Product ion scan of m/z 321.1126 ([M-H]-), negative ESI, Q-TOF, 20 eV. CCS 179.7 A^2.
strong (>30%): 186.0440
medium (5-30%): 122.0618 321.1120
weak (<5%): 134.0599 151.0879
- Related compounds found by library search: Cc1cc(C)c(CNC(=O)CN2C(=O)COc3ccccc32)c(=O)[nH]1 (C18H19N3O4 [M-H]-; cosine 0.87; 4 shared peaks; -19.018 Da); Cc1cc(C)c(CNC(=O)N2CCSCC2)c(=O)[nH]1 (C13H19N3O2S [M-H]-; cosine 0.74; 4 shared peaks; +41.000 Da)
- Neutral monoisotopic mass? 322.1197
- Identify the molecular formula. C15H19ClN4O2
- Assign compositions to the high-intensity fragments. 186.0440 C7H9ClN3O-; 122.0618 C7H8NO-
- Assigned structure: Cc1cc(C)c(CNC(=O)Cn2nc(C)c(Cl)c2C)c(=O)[nH]1
